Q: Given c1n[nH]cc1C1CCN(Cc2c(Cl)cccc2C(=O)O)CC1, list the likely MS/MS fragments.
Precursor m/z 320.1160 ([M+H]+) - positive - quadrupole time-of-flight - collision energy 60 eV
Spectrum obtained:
strong (>30%): 77.040 [C6H5+] 89.040 [C7H5+] 169.006 [C8H6ClO2+]
medium (5-30%): 105.035 [C7H5O+] 113.016 [C6H6Cl+] 125.016 [C7H6Cl+] 166.990 [C8H4ClO2+] 180.022 [C9H7ClNO+]
CCS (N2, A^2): 173.0
